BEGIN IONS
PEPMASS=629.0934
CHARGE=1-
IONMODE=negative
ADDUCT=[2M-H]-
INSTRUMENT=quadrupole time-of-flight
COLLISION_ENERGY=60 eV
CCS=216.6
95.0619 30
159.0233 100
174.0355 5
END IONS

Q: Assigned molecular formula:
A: C9H12F3N3O4S
Q: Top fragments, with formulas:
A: 159.0233 C5H7N2O2S-; 95.0619 C5H7N2-
Q: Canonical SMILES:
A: CCn1cc(S(=O)(=O)NC(CC(F)(F)F)C(=O)O)cn1
Q: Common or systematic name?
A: 2-(1-ethyl-1H-pyrazole-4-sulfonamido)-4,4,4-trifluorobutanoic acid
